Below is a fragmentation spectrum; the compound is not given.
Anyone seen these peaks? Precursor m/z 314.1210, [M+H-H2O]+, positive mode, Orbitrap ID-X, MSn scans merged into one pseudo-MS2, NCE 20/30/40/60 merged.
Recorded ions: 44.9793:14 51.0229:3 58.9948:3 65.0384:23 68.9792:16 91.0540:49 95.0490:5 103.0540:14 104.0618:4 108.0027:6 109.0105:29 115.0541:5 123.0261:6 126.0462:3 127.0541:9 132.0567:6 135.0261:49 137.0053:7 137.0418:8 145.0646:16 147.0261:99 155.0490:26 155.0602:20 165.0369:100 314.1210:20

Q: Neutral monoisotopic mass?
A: 331.1242
Q: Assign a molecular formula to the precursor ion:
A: C18H20NO2S+
Q: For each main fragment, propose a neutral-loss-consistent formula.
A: 165.0369 C9H9OS+, 147.0261 C9H7S+, 135.0261 C8H7S+, 109.0105 C6H5S+, 91.0540 C7H7+
Q: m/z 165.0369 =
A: C9H9OS+
Q: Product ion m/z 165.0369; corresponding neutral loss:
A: C9H11NO
Q: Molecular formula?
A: C18H21NO3S
Q: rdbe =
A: 9
Q: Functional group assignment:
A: amide, alcohol, thioether, benzene ring, furan
Q: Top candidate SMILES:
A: CCSc1ccccc1C(=O)NCC1(O)CCCc2occc21
